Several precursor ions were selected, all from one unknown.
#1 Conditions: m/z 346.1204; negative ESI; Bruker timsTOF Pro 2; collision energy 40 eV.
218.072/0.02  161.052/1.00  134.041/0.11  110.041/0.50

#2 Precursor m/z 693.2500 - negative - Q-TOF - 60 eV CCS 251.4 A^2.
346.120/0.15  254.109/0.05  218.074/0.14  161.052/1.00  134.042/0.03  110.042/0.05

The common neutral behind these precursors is 347.1277 from 346.1204 as [M-H]-, 347.1286 from 693.2500 as [2M-H]-.
Question: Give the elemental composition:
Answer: C17H18FN3O4
Question: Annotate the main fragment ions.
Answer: from the [M-H]- precursor, 161.052 C9H6FN2-
Question: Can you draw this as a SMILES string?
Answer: O=C(O)CN(C(=O)c1ccn(-c2cccc(F)c2)n1)C1CCOCC1
